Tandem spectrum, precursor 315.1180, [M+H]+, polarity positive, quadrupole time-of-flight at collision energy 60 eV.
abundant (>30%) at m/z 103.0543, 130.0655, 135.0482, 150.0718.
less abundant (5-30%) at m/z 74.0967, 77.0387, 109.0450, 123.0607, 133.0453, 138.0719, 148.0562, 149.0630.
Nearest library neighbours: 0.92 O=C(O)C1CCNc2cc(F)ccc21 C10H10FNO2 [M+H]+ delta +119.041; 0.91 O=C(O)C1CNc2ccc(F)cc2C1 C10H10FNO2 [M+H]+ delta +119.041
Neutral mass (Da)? 314.1100
Candidate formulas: C14H19FN2O3S (+2.2 ppm), C9H15ClN10O (-3.7 ppm), C11H18ClF3N4O (-4.5 ppm), C16H20ClFO3 (+7.1 ppm), C12H18F4N2OS (+10.0 ppm); 51 CHNOPSFCl formulas within 10 ppm
Molecular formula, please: C14H19FN2O3S
List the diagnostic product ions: 109.0450 = fluorobenzyl, 77.0387 = phenyl
Structure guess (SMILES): CCN(CC)S(=O)(=O)CC(=O)N1CCc2ccc(F)cc21
Q: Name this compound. N,N-diethyl-2-(6-fluoro-2,3-dihydro-1H-indol-1-yl)-2-oxoethane-1-sulfonamide
